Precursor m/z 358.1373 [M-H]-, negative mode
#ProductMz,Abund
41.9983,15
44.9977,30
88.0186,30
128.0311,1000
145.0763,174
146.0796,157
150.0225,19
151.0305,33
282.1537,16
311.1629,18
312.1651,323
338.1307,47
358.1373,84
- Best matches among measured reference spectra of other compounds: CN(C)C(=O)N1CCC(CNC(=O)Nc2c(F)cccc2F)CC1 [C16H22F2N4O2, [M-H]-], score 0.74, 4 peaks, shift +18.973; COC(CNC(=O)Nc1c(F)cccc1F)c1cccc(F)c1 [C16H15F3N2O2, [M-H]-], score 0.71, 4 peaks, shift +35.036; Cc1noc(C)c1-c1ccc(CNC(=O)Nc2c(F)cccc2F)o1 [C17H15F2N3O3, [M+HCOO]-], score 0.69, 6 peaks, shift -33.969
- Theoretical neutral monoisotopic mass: 359.1445
- Which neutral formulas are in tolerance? C19H19F2N3O2 (+0.1 ppm), C21H23ClFNO (-1.8 ppm), C13H29NO6S2 (+2.6 ppm); 38 CHNOPSFCl formulas within 5 ppm
- Give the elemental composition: C19H19F2N3O2
- PRECURSOR_FORMULA: C19H18F2N3O2-
- Major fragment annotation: 338.1307 C19H17FN3O2-; 128.0311 C6H4F2N-
- Structure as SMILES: Cc1ccc(N2CC(CNC(=O)Nc3c(F)cccc3F)CC2=O)cc1
- Which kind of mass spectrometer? Orbitrap ID-X
- Which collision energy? merged NCE 20/30/60
